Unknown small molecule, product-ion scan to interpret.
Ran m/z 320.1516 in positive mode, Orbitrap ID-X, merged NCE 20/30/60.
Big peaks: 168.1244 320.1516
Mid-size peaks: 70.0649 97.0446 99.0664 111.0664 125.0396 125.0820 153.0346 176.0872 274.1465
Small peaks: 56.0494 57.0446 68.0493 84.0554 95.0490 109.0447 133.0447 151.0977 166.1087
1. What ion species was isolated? [M+H]+
2. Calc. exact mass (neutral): 319.1445
3. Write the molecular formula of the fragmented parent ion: C15H19FN5O2+
4. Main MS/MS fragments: 168.1244 C7H14N5+, 125.0820 C5H9N4+, 125.0396 C7H6FO+, 99.0664 C3H7N4+, 97.0446 C6H6F+
5. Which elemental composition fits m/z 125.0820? C5H9N4+
6. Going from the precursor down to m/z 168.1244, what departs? C8H5FO2
7. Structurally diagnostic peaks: 109.0447 = fluorobenzyl
8. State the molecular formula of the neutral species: C15H18FN5O2
9. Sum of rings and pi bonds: 9
10. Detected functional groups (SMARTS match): carboxylic acid; tertiary amine; aniline nitrogen; benzene ring; piperazine; aryl fluoride
11. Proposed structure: Cn1cnnc1N1CCN(C(C(=O)O)c2ccc(F)cc2)CC1
